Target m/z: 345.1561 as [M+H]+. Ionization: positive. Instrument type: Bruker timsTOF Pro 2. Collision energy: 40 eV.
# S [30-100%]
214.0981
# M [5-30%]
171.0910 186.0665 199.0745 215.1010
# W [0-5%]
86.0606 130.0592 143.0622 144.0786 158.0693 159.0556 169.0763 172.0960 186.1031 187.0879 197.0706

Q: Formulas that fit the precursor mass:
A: C17H20N4O4 (+1.1 ppm), C16H31Cl2FS (-5.6 ppm), C17H21ClN6 (-8.1 ppm), C15H30Cl2O4 (-9.6 ppm); 62 CHNOPSFCl formulas within 10 ppm
Q: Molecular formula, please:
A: C17H20N4O4
Q: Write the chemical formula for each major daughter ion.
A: 214.0981 C12H12N3O+, 186.0665 C10H8N3O+, 171.0910 C11H11N2+
Q: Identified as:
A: 4-[(5-ethyl-1-phenyl-1H-pyrazol-4-yl)carbamoyl]morpholine-2-carboxylic acid
Q: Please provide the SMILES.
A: CCc1c(NC(=O)N2CCOC(C(=O)O)C2)cnn1-c1ccccc1
